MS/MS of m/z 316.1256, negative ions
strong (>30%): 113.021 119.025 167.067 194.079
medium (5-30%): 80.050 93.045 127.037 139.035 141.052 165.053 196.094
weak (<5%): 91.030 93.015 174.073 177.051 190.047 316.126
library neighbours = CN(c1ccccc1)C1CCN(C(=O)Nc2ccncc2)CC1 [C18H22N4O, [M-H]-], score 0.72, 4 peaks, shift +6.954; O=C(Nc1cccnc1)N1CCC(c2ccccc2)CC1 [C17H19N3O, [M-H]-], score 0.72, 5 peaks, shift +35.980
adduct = [M-H]-
neutral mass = 317.1340
candidate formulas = C17H17F2N3O (-3.4 ppm), C14H21ClFN3O2 (+7.1 ppm), C9H22Cl2FN7 (+9.8 ppm); 40 CHNOPSFCl formulas within 10 ppm
formula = C17H17F2N3O
smiles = O=C(Nc1cccnc1)N1CCC(c2ccc(F)c(F)c2)CC1
instrument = Bruker timsTOF Pro 2
collision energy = 40 eV
ccs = 178.1
